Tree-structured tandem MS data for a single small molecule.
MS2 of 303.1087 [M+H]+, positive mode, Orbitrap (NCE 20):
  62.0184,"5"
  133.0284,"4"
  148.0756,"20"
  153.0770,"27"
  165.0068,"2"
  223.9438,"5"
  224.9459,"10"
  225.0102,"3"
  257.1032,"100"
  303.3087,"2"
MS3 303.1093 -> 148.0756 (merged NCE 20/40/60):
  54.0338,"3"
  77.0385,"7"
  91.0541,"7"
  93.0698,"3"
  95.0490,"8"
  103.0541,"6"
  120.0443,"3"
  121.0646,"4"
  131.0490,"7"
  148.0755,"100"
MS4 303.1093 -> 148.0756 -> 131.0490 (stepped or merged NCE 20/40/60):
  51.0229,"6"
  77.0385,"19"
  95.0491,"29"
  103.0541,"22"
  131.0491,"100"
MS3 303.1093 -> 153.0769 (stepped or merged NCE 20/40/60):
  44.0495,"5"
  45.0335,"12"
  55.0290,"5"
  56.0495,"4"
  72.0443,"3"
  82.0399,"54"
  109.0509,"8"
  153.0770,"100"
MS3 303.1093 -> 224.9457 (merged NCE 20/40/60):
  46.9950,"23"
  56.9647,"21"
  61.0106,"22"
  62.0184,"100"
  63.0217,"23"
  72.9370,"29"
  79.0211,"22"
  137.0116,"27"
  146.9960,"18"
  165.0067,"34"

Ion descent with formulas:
C14H15N4O4+ -(C5H5N3O3)-> C9H10NO+ -(H3N)-> C9H7O+
C14H15N4O4+ -(C8H6O3)-> C6H9N4O+
Question: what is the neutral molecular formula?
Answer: C14H14N4O4
Question: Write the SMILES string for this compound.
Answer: O=C(O)C1c2ccccc2OCCN1C(=O)Cn1nccn1
